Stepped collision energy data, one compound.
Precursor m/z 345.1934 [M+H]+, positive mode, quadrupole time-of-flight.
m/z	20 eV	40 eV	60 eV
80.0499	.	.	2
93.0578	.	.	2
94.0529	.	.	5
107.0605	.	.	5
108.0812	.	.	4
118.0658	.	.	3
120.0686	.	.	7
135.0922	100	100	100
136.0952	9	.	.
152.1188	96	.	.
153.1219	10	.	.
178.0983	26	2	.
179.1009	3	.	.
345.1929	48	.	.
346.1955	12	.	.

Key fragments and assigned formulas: 178.0983 C9H12N3O+, 152.1188 C8H14N3+, 135.0922 C8H11N2+. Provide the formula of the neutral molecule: C18H24N4O3. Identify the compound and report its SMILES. COc1cccc(OCCNC(=O)NCc2cn3c(n2)CCCC3)c1.
